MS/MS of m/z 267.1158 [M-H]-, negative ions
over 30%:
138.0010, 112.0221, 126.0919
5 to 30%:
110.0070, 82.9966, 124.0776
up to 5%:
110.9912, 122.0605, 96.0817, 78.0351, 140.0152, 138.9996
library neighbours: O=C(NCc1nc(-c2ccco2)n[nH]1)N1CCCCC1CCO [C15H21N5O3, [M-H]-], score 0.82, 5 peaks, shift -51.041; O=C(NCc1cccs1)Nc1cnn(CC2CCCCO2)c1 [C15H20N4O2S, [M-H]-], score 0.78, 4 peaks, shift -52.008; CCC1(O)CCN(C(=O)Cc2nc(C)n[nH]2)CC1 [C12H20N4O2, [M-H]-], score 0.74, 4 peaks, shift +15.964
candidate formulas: C11H22FO4P (-3.3 ppm), C13H20N2O2S (-5.5 ppm), C11H14F2N6 (-6.4 ppm); 20 CHNOPSFCl formulas within 10 ppm
formula: C13H20N2O2S
fragments: 138.0010 C6H4NOS-; 126.0919 C7H12NO-; 112.0221 C5H6NS-; 110.0070 C5H4NS-; 82.9966 C4H3S-
smiles: Cc1cscc1NC(=O)N1CCCC1CCCO
instrument: Bruker timsTOF Pro 2
collision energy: 40 eV
ccs: 165.3
